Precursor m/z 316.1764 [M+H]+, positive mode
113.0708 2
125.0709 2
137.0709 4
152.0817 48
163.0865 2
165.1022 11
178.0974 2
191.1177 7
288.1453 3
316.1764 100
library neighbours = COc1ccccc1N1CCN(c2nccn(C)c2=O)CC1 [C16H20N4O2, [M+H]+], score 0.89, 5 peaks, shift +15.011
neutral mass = 315.1695
formula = C16H21N5O2
fragments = 191.1177 C11H15N2O+; 165.1022 C9H13N2O+; 152.0817 C7H10N3O+
smiles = CCOc1cccc(N2CCN(c3nccc(OC)n3)CC2)n1
instrument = Orbitrap ID-X
collision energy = NCE 20
